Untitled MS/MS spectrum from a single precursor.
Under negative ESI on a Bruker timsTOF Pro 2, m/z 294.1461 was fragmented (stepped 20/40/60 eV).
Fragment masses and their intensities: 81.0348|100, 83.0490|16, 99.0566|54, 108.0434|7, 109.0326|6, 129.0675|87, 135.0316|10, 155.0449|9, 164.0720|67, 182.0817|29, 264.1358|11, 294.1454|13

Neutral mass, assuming [M-H]-: 294.1461 + 1.0073 = 295.1534 Da.
10 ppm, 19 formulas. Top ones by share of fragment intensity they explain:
C14H21N3O4 +0.6 ppm, 99%
C12H18FN7O -7.8 ppm, 98%
C10H17N9O2 +9.7 ppm, 99%
Fragment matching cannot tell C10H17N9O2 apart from C14H21N3O4; the correct formula is C14H21N3O4 (+0.6 ppm, RDBE 6).
Taking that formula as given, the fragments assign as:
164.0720 C9H10NO2-, loss of C5H10N2O2
129.0675 C5H9N2O2-, loss of C9H11NO2
99.0566 C4H7N2O-, loss of C10H13NO3
83.0490 C5H7O-, loss of C9H13N3O3
81.0348 C5H5O-, loss of C9H15N3O3
Substructure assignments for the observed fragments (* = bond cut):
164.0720 *C(=O)Cc1c(CC)noc1CC
129.0675 *N1CCOCC1C(N)=O
Pretty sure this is CCc1noc(CC)c1CC(=O)N1CCOCC1C(N)=O - formula checks out as C14H21N3O4.
